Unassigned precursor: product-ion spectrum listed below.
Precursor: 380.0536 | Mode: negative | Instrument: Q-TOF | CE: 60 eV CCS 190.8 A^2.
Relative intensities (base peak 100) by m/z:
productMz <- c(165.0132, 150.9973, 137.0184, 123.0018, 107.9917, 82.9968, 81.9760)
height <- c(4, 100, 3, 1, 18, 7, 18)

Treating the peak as [M-H]- leaves a neutral of 380.0536 + 1.0073 = 381.0609 Da.
Formula: C19H15N3O2S2, +0.8 ppm, RDBE 14 (one of 164 candidates at 10 ppm).
Peak-by-peak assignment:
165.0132 C7H5N2OS-, loss of C12H9NOS
150.9973 C6H3N2OS-, loss of C13H11NOS
107.9917 C5H2NS-, loss of C14H12N2O2S
82.9968 C4H3S-, loss of C15H11N3O2S
Portions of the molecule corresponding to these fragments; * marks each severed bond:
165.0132 *Cn1cnc2ccsc2c1=O
150.9973 *n1cnc2ccsc2c1=O
107.9917 *NC(*)c1cccs1
82.9968 *c1cccs1
So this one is 2-{4-oxo-3H,4H-thieno[3,2-d]pyrimidin-3-yl}-N-[phenyl(thiophen-2-yl)methyl]acetamide, C19H15N3O2S2, with SMILES c1ccccc1C(NC(=O)Cn1cnc2ccsc2c1=O)c1cccs1.
